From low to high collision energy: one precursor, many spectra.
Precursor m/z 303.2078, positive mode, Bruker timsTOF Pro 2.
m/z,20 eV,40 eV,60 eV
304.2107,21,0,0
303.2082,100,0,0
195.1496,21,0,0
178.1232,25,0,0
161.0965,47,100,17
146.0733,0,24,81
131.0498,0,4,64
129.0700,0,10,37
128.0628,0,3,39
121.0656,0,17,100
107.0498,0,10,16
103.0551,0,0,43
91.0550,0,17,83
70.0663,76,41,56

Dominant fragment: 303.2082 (C18H27N2O2+) at low energy, 121.0656 (C8H9O+) at high energy.
{"adduct": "[M+H]+", "fragments": "195.1496 C11H19N2O+; 178.1232 C11H16NO+; 161.0965 C11H13O+; 146.0733 C10H10O+; 131.0498 C9H7O+; 129.0700 C10H9+; 128.0628 C10H8+; 121.0656 C8H9O+", "formula": "C18H26N2O2", "smiles": "COc1ccc(C2CCCN2C(=O)NC2CCCCC2)cc1"}
